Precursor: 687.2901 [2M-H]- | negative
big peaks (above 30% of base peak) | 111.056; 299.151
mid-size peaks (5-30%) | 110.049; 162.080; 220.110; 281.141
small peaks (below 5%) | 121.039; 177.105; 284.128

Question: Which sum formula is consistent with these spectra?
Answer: C17H20N4O4
Question: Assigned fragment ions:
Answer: 299.151 C16H19N4O2-; 281.141 C16H17N4O-; 220.110 C11H14N3O2-; 177.105 C10H13N2O-; 111.056 C5H7N2O-
Question: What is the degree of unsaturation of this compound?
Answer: 10
Question: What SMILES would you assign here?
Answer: CC(C)c1nc(C2(NC(=O)c3cccc(C(=O)O)n3)CCCC2)no1
Question: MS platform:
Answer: Bruker timsTOF Pro 2
Question: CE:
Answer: 60 eV
Question: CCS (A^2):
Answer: 257.6
